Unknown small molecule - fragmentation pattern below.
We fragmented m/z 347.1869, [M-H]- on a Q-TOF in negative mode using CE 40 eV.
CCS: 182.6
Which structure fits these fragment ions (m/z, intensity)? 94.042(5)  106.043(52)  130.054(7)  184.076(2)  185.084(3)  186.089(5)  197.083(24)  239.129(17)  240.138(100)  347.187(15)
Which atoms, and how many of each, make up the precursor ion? C21H23N4O-. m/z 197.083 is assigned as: C11H9N4-. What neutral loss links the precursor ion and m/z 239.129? C7H8O. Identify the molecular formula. C21H24N4O. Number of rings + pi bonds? 12. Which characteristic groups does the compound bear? phenol; aniline nitrogen; benzene ring. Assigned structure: Oc1cccc(CNc2ccc(Cc3nnc4n3CCCCC4)cc2)c1.
